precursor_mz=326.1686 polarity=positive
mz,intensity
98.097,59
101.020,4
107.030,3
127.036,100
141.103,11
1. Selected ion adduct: [M+H]+
2. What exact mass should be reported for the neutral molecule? 325.1602
3. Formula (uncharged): C16H21F2N3O2
4. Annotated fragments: 141.103 C7H13N2O+, 127.036 C7H5F2+, 98.097 C6H12N+
5. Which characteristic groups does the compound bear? amide; urea; benzene ring; piperidine; aryl fluoride
6. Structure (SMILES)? Fc1ccc(F)cc1CNC(=O)NCC1CCN(C(C)=O)CC1
7. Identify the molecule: 3-[(1-acetylpiperidin-4-yl)methyl]-1-[(2,5-difluorophenyl)methyl]urea
8. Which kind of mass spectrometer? Bruker timsTOF Pro 2
9. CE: 60 eV
